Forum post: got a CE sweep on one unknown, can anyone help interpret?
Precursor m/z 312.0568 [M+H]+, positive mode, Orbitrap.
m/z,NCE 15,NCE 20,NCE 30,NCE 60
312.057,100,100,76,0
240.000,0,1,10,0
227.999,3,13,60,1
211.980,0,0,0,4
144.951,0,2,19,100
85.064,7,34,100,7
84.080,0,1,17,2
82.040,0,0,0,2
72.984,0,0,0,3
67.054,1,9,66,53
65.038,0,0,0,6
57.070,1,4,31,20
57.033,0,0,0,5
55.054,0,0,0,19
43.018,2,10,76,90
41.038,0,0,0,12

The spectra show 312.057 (C13H15ClN3O2S+) as the strongest signal at low energy, with 144.951 (C5H2ClOS+) taking its place at high energy.
{"fragments": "227.999 C8H7ClN3OS+; 144.951 C5H2ClOS+; 85.064 C5H9O+; 67.054 C5H7+; 57.070 C4H9+; 55.054 C4H7+; 43.018 C2H3O+; 41.038 C3H5+", "formula": "C13H14ClN3O2S", "smiles": "Clc1ccc(C(=O)Nc2cnn(CC3CCCO3)c2)s1"}
